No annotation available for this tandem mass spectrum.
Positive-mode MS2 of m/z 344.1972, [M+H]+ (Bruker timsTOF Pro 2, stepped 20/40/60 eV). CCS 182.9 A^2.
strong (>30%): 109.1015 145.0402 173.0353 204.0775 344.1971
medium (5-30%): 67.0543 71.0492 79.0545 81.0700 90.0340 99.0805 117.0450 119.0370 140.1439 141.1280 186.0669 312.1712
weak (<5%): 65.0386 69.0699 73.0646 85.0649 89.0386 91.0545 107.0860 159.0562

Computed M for [M+H]+: 344.1972 - 1.0073 = 343.1899
Entry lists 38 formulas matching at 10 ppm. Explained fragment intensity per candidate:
C19H25N3O3 +1.0 ppm, 100%
C12H25N9OS -1.0 ppm, 79%
C9H23F2N9O3 +2.1 ppm, 67%
C15H29F3NO2P +3.3 ppm, 66%
C14H26ClN7O +3.5 ppm, 77%
Since C19H25N3O3 explains more fragment intensity than any rival, it was chosen (+1.0 ppm, RDBE 9).
Main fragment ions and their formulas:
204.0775 C10H10N3O2+, loss of C9H16O
186.0669 C10H8N3O+, loss of C9H18O2
173.0353 C9H5N2O2+, loss of C10H21NO
145.0402 C8H5N2O+, loss of C11H21NO2
141.1280 C9H17O+, loss of C10H9N3O2
109.1015 C8H13+, loss of C11H13N3O3
99.0805 C6H11O+, loss of C13H15N3O2
81.0700 C6H9+, loss of C13H17N3O3
67.0543 C5H7+, loss of C14H19N3O3
Fragment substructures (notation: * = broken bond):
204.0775 *N(C)C(=O)c1n[nH]c2ccccc2c1=O
173.0353 *C(=O)c1n[nH]c2ccccc2c1=O
145.0402 *c1n[nH]c2ccccc2c1=O
141.1280 *C1CC(OC)C1(CC)CC
Identified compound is N-(2,2-diethyl-3-methoxycyclobutyl)-N-methyl-4-oxo-1,4-dihydrocinnoline-3-carboxamide; C19H25N3O3; C(C)C1(CC)C(OC)CC1N(C)C(=O)c1n[nH]c2ccccc2c1=O
This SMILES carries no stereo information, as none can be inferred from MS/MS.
